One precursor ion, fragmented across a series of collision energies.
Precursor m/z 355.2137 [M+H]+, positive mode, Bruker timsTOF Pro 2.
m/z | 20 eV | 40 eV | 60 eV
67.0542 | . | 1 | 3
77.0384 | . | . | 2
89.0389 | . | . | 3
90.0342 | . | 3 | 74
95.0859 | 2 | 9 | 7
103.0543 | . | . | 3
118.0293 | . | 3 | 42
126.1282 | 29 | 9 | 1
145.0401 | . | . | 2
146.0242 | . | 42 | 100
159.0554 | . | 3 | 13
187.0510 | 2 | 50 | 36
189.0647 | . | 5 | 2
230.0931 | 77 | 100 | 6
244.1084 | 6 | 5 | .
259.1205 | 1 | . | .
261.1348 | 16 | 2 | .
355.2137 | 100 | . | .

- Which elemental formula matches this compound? C20H26N4O2
- Elucidated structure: Cc1nnc(-c2ccc(C(=O)N3CCN(C)CC34CCCCC4)cc2)o1
